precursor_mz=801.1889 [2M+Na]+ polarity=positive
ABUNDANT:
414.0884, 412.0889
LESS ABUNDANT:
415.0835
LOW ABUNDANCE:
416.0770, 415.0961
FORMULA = C20H24BrNO2
INSTRUMENT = Bruker timsTOF Pro 2
COLLISION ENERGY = 40 eV
CCS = 254.8
